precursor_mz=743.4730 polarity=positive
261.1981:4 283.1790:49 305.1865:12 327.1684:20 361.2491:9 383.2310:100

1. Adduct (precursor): [2M+Na]+
2. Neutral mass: 360.2413
3. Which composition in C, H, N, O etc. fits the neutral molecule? C21H32N2O3
4. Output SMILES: Cc1cccc(CC(=O)N2CC(C)C(C)(CNC(=O)OC(C)(C)C)C2)c1
5. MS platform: Bruker timsTOF Pro 2
6. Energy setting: stepped 20/40/60 eV
7. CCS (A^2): 266.6
